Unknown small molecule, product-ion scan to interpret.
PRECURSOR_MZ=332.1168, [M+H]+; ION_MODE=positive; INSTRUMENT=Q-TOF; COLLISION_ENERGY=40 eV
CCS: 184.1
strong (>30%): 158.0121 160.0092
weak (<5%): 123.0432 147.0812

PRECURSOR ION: C17H19ClN3O2+
FORMULA: C17H18ClN3O2
GROUPS: benzene ring, aryl chloride
SMILES: c1cc(C2=CCN(c3cn[nH]c(=O)c3Cl)CC2)ccc1OCC
